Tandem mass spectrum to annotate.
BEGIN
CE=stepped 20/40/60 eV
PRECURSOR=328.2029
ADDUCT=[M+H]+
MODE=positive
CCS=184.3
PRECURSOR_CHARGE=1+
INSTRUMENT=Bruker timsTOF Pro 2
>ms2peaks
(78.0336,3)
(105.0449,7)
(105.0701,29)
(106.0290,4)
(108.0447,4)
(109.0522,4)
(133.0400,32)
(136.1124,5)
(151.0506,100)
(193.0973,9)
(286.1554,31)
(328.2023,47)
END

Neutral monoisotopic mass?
327.1947
Write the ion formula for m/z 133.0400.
C7H5N2O+
Give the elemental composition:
C19H25N3O2
What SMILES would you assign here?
CCCOc1ccc(CNC(=O)N(C)Cc2ccccc2C)cn1
